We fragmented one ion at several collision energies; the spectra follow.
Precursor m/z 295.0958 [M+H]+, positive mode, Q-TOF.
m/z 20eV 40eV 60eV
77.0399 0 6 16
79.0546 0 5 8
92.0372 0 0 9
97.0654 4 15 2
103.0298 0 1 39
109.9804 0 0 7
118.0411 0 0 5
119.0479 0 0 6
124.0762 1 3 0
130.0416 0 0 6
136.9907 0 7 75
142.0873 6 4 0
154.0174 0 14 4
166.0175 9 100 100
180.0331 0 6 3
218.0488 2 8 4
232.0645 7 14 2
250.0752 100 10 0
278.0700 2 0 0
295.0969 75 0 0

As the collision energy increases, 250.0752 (C12H13ClN3O+) gives way to 166.0175 (C7H5ClN3+) as the dominant ion.
Neutral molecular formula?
C13H15ClN4O2
Structure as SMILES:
N#Cc1cnc(N2CCC(C(O)C(N)=O)CC2)c(Cl)c1
